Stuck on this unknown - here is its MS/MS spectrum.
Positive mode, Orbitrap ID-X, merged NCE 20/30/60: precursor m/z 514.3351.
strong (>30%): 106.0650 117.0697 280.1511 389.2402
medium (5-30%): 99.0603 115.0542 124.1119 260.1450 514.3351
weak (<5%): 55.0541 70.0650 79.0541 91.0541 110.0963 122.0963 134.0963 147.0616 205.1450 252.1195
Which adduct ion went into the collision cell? [M+H]+. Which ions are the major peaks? 389.2402 C23H31F2N2O+, 280.1511 C16H20F2NO+, 124.1119 C8H14N+, 117.0697 C9H9+, 106.0650 C7H8N+. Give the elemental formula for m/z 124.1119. C8H14N+. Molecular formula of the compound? C29H41F2N5O. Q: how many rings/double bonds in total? 11. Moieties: amide; tertiary amine; benzene ring; piperidine; pyrrolidine. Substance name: Maraviroc. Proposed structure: Cc1nnc(C(C)C)n1C1CC2CCC(C1)N2CCC(NC(=O)C1CCC(F)(F)CC1)c1ccccc1.
